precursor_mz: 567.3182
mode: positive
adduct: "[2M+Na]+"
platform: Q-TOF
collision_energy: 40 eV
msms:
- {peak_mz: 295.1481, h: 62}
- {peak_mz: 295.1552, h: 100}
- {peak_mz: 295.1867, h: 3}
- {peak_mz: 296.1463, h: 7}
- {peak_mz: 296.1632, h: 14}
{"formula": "C15H20N4O"}
